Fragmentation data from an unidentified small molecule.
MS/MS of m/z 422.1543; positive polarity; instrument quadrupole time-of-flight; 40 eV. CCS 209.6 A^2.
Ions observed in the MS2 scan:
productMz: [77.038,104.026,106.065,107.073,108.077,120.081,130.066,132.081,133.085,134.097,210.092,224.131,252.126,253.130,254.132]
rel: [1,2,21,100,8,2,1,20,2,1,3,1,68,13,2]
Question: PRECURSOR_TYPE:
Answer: [M+H]+
Question: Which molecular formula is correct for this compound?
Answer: C23H23N3O3S
Question: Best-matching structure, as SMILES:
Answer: C1(CNC(=O)c2ccc(S(=O)(=O)N(C)c3ccccc3)cc2)(c2ccncc2)CC1
